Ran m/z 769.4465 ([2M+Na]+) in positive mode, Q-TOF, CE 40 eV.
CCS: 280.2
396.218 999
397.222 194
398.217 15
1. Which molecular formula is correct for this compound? C19H35NO4S
2. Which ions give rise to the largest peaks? 396.218 C19H35NNaO4S+
